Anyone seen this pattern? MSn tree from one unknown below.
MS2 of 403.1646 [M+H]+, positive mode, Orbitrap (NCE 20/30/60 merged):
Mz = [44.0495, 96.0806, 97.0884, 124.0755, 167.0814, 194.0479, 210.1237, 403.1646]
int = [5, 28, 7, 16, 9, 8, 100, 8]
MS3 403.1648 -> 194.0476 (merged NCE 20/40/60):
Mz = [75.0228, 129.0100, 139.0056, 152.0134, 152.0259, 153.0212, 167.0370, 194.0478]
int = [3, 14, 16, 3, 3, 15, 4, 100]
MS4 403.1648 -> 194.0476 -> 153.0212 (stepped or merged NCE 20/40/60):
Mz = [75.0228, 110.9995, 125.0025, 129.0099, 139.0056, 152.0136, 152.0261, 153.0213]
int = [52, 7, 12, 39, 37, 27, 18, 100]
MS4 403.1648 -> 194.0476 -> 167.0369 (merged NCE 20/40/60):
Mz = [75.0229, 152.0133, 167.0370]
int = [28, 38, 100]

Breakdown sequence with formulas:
C19H24ClN6O2+ -(C10H15N3O2)-> C9H9ClN3+ -(C2H3N)-> C7H6ClN2+
C19H24ClN6O2+ -(C10H15N3O2)-> C9H9ClN3+ -(CHN)-> C8H8ClN2+
Empirical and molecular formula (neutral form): C19H23ClN6O2
Propose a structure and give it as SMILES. Cn1c(CN2CCC(C3(C)NC(=O)NC3=O)CC2)nnc1-c1ccc(Cl)cc1
